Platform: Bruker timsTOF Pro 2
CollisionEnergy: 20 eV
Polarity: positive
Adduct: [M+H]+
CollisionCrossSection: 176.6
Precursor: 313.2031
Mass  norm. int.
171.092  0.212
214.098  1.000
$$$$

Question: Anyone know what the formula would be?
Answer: C18H24N4O
Question: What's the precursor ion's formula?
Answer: C18H25N4O+
Question: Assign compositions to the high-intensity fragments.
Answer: 214.098 C12H12N3O+; 171.092 C11H11N2+
Question: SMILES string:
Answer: CN(CC1CCC1)C(=O)NC(c1ccccc1)c1nccn1C
